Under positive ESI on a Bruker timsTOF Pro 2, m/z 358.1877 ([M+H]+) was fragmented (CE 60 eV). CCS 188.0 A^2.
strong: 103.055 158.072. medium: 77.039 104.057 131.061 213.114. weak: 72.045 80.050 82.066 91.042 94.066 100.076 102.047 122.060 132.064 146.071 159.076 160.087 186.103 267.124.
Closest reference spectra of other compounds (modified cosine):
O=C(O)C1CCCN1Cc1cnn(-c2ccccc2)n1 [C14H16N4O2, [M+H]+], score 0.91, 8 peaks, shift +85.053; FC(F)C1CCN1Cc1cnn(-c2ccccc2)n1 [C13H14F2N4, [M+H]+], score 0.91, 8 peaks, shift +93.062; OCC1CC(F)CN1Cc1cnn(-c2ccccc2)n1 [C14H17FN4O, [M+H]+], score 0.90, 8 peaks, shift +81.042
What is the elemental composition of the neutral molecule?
C18H23N5O3
Diagnostic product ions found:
77.039 = phenyl
SMILES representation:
CN(C)C(=O)C1CCC(C(=O)O)N(Cc2ncn(-c3ccccc3)n2)C1
